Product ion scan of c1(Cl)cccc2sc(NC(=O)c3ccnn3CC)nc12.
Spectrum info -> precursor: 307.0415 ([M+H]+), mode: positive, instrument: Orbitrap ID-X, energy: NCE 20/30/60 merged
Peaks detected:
69.0443:3 95.0235:58 97.0755:5 123.0548:100 184.9933:2 210.9726:12 307.0415:51
